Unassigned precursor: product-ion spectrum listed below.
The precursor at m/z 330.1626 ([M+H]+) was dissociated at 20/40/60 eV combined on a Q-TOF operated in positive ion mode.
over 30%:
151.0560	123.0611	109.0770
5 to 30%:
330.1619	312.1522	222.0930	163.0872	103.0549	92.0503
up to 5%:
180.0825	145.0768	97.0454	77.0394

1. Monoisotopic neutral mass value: 329.1540
2. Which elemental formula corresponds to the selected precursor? C18H21FN3O2+
3. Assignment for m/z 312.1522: C18H19FN3O+
4. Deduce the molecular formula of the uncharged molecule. C18H20FN3O2
5. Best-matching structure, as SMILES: Cc1cc(C(=O)NCCC(=O)NCc2ccccn2)cc(C)c1F
